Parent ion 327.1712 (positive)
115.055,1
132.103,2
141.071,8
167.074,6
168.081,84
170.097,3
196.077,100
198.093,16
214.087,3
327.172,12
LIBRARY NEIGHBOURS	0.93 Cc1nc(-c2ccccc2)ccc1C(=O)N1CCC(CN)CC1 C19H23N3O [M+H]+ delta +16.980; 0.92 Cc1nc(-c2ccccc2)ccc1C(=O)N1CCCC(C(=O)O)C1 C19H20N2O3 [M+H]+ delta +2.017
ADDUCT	[M+H]+
NEUTRAL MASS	326.1630
CANDIDATE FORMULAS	C16H23FN2O4 (-0.8 ppm), C17H27O4P (-2.4 ppm), C19H22N2O3 (+2.7 ppm); 40 CHNOPSFCl formulas within 10 ppm
FORMULA	C19H22N2O3
RDBE	10
SMILES	COC1CC(CO)N(C(=O)c2ccc(-c3ccccc3)nc2C)C1
INSTRUMENT	Bruker timsTOF Pro 2
COLLISION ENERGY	40 eV
CCS	181.4
